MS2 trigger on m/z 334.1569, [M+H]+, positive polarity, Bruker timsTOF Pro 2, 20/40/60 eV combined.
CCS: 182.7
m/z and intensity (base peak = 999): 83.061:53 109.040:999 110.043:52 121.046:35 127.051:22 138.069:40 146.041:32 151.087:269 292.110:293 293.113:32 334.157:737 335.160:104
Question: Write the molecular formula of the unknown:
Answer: C17H20FN3O3
Question: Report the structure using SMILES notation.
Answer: Cc1nn(C(C)C)cc1C(=O)NCC(C(=O)O)c1ccc(F)cc1
